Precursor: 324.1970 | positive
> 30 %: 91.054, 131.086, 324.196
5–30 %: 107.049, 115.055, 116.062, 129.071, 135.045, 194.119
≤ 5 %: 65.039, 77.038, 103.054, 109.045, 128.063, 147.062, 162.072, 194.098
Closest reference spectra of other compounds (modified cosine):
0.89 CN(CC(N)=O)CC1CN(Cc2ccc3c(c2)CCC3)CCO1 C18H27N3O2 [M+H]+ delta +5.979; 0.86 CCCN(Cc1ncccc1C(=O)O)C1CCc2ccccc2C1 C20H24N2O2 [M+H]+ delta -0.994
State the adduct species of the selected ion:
[M+H]+
Calculate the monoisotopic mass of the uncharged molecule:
323.1885
Formula:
C21H25NO2
Annotate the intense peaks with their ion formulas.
194.119 C11H16NO2+, 135.045 C8H7O2+, 131.086 C10H11+, 129.071 C10H9+, 116.062 C9H8+, 115.055 C9H7+, 107.049 C7H7O+, 91.054 C7H7+
Identify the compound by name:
4-{[propyl(1,2,3,4-tetrahydronaphthalen-2-yl)amino]methyl}benzoic acid
Structural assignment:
CCCN(Cc1ccc(C(=O)O)cc1)C1CCc2ccccc2C1
MS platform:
Bruker timsTOF Pro 2
Which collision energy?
stepped 20/40/60 eV
CCS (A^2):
180.9
